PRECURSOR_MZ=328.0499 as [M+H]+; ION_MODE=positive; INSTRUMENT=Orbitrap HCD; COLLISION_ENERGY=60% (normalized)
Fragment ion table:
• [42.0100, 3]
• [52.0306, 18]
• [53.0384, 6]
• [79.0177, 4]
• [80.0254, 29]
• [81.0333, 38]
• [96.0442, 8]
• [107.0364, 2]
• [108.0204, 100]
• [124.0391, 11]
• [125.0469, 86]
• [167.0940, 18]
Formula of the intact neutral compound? C15H15Cl2NO3. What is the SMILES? O=C(NC(C)C)c1ccc(COc2cc(Cl)ccc2Cl)o1.
